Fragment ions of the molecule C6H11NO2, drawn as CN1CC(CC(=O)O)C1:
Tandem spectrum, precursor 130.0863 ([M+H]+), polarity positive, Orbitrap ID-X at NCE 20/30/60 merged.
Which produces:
small (0-5%) | 53.038 [C4H5+], 55.018 [C3H3O+], 71.049 [C4H7O+], 83.049 [C5H7O+]
medium (5-30%) | 42.034 [C2H4N+], 43.018 [C2H3O+], 55.054 [C4H7+], 84.081 [C5H10N+], 99.044 [C5H7O2+], 112.075 [C6H10NO+]
large (30-100%) | 44.049 [C2H6N+], 130.086 [C6H12NO2+]
